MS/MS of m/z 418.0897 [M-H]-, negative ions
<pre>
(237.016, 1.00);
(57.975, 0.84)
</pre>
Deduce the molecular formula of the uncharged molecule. C19H21N3O4S2
Substance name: 2-({[(2,6-dimethoxyphenyl)carbonyl]carbamothioyl}amino)-4,5,6,7-tetrahydro-1-benzothiophene-3-carboxamide
Give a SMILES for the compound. C1CCc2c(sc(NC(=S)NC(=O)c3c(OC)cccc3OC)c2C(N)=O)C1
MS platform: Orbitrap ID-X, MSn scans merged into one pseudo-MS2
Collision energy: merged NCE 20/30/40/60
